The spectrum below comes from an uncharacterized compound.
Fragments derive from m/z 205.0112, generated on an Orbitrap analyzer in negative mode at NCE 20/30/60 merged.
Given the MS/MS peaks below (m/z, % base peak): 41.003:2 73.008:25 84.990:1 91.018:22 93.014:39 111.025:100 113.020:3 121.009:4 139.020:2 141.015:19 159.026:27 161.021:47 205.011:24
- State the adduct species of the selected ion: [M-H]-
- Neutral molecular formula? C8H5F3O3
- Identify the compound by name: 4-(difluoromethoxy)-3-fluorobenzoic acid
- In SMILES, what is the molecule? O=C(O)c1ccc(OC(F)F)c(F)c1
